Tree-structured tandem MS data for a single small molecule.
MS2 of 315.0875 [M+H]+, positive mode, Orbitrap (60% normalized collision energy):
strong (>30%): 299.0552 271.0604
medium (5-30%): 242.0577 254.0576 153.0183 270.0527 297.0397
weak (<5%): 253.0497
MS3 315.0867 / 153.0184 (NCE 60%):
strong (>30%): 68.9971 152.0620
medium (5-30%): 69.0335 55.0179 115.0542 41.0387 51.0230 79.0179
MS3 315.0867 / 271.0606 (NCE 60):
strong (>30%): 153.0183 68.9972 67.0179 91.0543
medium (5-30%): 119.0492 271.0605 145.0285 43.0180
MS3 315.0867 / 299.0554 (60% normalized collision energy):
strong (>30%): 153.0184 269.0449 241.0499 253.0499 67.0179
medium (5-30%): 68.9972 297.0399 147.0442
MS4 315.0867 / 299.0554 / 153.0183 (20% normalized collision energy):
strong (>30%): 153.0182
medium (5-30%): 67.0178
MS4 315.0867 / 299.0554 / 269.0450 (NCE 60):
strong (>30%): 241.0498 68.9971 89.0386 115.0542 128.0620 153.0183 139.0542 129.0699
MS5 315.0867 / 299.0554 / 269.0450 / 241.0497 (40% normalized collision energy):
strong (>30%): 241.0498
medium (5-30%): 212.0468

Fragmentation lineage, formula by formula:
C17H15O6+, minus C2H4O gives C15H11O5+
C17H15O6+, minus CH4 gives C16H11O6+, minus CH2O gives C15H9O5+, minus CO gives C14H9O4+
formula: C17H14O6
np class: Shikimates and Phenylpropanoids / Flavonoids / Flavones
smiles: COc1ccc(-c2cc(=O)c3c(O)cc(O)cc3o2)cc1OC
name: 4'-METHYLCHRYSOERIOL
main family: Asteraceae
